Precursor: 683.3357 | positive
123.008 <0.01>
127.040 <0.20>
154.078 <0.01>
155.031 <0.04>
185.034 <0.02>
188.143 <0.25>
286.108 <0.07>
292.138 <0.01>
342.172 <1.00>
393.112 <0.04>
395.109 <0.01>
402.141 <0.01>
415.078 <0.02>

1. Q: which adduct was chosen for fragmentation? [2M+H]+
2. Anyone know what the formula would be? C20H23NO4
3. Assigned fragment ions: 342.172 C20H24NO4+, 286.108 C16H16NO4+, 188.143 C13H18N+, 127.040 C6H7O3+
4. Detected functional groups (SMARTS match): amide, methoxy, benzene ring
5. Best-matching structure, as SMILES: COc1coc(C(=O)N2CCc3ccc(C(C)(C)C)cc3C2)cc1=O
6. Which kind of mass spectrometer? Bruker timsTOF Pro 2
7. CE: 60 eV
8. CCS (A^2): 265.4
